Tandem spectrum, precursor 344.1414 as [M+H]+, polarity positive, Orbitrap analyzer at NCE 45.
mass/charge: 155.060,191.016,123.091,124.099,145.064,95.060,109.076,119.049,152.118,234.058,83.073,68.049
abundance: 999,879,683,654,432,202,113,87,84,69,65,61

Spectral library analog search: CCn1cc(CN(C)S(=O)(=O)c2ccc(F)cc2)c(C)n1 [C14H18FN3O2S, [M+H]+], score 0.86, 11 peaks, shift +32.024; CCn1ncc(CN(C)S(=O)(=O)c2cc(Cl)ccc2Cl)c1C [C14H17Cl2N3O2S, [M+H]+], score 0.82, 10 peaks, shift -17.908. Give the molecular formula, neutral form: C18H21N3O2S. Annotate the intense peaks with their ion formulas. 191.016 C10H7O2S+; 124.099 C7H12N2+; 123.091 C7H11N2+; 109.076 C6H9N2+; 95.060 C5H7N2+. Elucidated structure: c1cccc2ccc(S(=O)(=O)N(C)Cc3cn(CC)nc3C)cc12.
